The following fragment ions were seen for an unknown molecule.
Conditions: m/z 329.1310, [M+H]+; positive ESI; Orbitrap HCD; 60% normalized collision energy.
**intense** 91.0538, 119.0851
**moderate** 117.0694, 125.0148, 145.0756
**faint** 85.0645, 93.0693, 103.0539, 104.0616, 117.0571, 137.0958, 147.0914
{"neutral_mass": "328.1245", "fragments": "147.0914 C9H11N2+, 145.0756 C9H9N2+, 119.0851 C9H11+, 117.0694 C9H9+, 104.0616 C8H8+", "formula": "C18H20N2O2S", "groups": "sulfonamide, benzene ring", "smiles": "Cc1cc(C)c(S(=O)(=O)N2CCN=C2c2ccccc2)c(C)c1", "name": "1-(mesitylsulfonyl)-2-phenyl-4,5-dihydro-1H-imidazole"}
